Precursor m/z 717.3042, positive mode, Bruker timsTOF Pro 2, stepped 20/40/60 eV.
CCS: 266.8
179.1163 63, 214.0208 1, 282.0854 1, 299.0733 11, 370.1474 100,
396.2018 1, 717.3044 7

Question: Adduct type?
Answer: [2M+Na]+
Question: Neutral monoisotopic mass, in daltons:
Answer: 347.1569
Question: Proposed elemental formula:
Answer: C14H20F3N5O2
Question: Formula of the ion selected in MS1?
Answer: C28H40F6N10NaO4+
